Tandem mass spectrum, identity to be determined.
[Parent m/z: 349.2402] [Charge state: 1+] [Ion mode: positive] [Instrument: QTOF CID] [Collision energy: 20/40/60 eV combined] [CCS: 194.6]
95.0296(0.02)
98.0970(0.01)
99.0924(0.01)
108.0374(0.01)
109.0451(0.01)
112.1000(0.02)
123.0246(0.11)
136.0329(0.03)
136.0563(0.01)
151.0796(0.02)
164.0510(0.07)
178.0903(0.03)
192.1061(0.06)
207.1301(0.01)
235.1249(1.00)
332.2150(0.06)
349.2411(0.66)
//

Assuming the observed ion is [M+H]+, M is 349.2402 - 1.0073 = 348.2329 Da.
Formula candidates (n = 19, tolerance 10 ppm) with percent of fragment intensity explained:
C21H33ClN2 -0.9 ppm, 73%
C19H29FN4O +1.1 ppm, 97%
C9H27F3N10O +2.2 ppm, 67%
C17H34FN2O2P -3.6 ppm, 10%
C12H26F2N10 +5.5 ppm, 12%
A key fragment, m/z 192.1061, matches C11H13FN2+ derived from C19H29FN4O and has no counterpart in C21H33ClN2.
Taking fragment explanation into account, C19H29FN4O ranks highest (+1.1 ppm; RDBE 7).
Can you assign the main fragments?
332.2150 C19H27FN3O+, loss of ammonia (H3N)
235.1249 C13H16FN2O+, loss of C6H14N2
192.1061 C11H13FN2+, loss of C8H17N2O
178.0903 C10H11FN2+, loss of C9H19N2O
164.0510 C9H7FNO+, loss of C10H23N3
123.0246 C7H4FO+, loss of C12H26N4
Bond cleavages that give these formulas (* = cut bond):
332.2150 *CC1CCCCN1C(=O)c1ccc(N2CCN(CC)CC2)c(F)c1
192.1061 *CN1CCN(c2ccc(*)cc2F)CC1
178.0903 *c1ccc(N2CCN(*)CC2)c(F)c1
123.0246 *C(=O)c1ccc(*)c(F)c1
Structure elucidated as CCN1CCN(c2ccc(C(=O)N3CCCCC3CN)cc2F)CC1; its formula is C19H29FN4O.
